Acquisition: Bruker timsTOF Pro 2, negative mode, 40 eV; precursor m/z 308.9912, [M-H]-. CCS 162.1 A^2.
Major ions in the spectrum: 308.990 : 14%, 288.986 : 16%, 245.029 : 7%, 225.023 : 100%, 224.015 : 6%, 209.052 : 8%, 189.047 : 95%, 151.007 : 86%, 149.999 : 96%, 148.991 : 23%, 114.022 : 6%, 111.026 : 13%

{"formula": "C13H8ClFN2O2S", "name": "N-(4-chloro-3-cyanophenyl)-2-fluorobenzene-1-sulfonamide", "smiles": "N#Cc1cc(NS(=O)(=O)c2ccccc2F)ccc1Cl"}
